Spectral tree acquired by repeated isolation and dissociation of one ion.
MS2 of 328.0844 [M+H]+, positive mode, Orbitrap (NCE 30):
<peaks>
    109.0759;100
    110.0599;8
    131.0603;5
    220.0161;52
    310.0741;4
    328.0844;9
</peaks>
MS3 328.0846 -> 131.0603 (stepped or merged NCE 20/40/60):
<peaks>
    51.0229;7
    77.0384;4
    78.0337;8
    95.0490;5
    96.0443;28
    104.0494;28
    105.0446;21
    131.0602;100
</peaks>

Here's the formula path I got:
C17H15ClN3O2+ -(C9H8ClNO2)-> C8H7N2+
Formula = C17H14ClN3O2
Smiles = O=C(Cc1cc(-c2ccc(Cl)cc2)on1)NCc1ccccn1
